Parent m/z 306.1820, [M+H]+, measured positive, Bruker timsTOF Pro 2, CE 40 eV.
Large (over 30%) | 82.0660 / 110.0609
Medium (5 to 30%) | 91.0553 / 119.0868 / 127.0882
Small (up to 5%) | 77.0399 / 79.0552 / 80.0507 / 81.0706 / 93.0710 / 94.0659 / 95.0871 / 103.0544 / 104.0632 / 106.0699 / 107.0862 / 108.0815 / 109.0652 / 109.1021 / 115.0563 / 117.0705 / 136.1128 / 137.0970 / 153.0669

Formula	C16H23N3O3
Groups	urea
Smiles	CCc1nc(CNC(=O)NCC23CC2COC32CCC2)co1
